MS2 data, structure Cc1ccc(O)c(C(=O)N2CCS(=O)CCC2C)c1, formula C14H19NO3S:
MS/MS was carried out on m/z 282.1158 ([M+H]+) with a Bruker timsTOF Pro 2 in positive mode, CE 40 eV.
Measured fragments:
Mz = np.array([77.006,77.039,79.055,84.081,87.027,107.050,119.053,130.069,135.045,148.080])
height = np.array([3,12,6,4,51,23,9,24,100,41])
Collision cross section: 162.3
